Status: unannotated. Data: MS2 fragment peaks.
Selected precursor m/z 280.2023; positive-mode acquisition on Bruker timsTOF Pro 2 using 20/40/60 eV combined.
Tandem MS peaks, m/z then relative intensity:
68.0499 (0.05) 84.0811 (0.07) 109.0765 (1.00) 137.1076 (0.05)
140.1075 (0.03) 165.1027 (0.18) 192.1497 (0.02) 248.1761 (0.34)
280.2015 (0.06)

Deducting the [M+H]+ adduct from the precursor gives 280.2023 - 1.0073 = 279.1950 Da.
8 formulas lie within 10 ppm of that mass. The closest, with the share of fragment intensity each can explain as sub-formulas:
C8H25N9S -1.2 ppm, 7%
C15H25N3O2 +1.2 ppm, 100%
C10H26ClN7 +4.3 ppm, 15%
C8H22FN9O +6.8 ppm, 39%
C13H24F3N3 +10.0 ppm, 7%
We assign C15H25N3O2, which fits the MS/MS peaks best (+1.2 ppm; RDBE = 5).
Fragment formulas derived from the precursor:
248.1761 C14H22N3O+, loss of methanol (CH4O)
165.1027 C9H13N2O+, loss of C6H13NO
137.1076 C8H13N2+, loss of C7H13NO2
109.0765 C6H9N2+, loss of C9H17NO2
84.0811 C5H10N+, loss of C10H16N2O2
Fragment-to-structure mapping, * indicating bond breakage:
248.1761 *C1(CNC(=O)C(C)Cc2c(C)n[nH]c2C)CCC1
165.1027 *C(=O)C(C)Cc1c(C)n[nH]c1C
137.1076 *C(C)Cc1c(C)n[nH]c1C
109.0765 *Cc1c(C)n[nH]c1C
Hence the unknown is COC1(CNC(=O)C(C)Cc2c(C)n[nH]c2C)CCC1, corresponding to C15H25N3O2.
Positional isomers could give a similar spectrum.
